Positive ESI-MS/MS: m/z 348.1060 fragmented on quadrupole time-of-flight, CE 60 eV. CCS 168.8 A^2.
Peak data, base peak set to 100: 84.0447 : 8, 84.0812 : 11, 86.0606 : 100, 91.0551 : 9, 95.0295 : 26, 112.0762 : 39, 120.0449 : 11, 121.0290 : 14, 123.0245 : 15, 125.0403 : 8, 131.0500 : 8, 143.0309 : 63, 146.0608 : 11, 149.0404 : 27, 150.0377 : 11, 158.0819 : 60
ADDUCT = [M+H]+
FORMULA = C15H16F3NO5
SMILES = CC(Oc1ccccc1C(F)(F)F)C(=O)N1CCOC(C(=O)O)C1
